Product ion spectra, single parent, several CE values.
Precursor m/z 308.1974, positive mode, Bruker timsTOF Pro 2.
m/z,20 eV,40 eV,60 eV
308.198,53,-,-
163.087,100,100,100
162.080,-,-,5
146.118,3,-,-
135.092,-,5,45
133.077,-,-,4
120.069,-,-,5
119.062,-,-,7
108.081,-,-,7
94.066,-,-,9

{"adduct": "[M+H]+", "fragments": "163.087 C9H11N2O+; 135.092 C8H11N2+", "formula": "C16H25N3O3", "smiles": "c1(C)cc(C)nc(C)c1NC(=O)N1CCOC(COCC)C1"}
